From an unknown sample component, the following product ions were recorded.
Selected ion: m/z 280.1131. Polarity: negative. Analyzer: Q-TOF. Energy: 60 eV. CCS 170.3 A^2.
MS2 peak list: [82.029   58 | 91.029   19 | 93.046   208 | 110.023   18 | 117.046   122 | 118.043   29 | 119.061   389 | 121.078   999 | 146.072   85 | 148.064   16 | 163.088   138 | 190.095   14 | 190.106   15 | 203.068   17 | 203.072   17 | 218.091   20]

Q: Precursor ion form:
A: [M-H]-
Q: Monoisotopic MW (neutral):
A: 281.1198
Q: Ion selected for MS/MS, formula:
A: C13H18N3O2S-
Q: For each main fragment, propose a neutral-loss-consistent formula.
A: 163.088 C9H11N2O-, 121.078 C7H9N2-, 119.061 C7H7N2-, 117.046 C7H5N2-, 93.046 C5H5N2-
Q: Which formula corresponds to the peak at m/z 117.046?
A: C7H5N2-
Q: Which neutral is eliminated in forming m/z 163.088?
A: C4H7NOS
Q: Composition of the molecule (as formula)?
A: C13H19N3O2S
Q: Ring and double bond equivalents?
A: 6
Q: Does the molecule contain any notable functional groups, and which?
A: amide; alcohol; thioether; pyrazole
Q: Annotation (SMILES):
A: O=C(NCC1(O)CCSC1)c1[nH]nc2c1CCCC2
Q: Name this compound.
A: N-[(3-hydroxythiolan-3-yl)methyl]-4,5,6,7-tetrahydro-2H-indazole-3-carboxamide
